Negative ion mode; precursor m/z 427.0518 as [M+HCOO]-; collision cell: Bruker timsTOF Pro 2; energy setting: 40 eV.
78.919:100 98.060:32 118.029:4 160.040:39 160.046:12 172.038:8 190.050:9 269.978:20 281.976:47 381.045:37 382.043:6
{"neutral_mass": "382.0528", "formula": "C16H19BrN2O4", "fragments": "381.045 C16H18BrN2O4-, 281.976 C11H9BrNO3-, 160.040 C9H6NO2-, 98.060 C5H8NO-, 78.919 Br-", "diagnostic_ions": "78.919 = bromide", "rdbe": "8", "groups": "amide, benzene ring, aryl bromide", "smiles": "CC1CC1C(=O)NCCC(=O)NCc1cc(Br)c2c(c1)OCO2"}
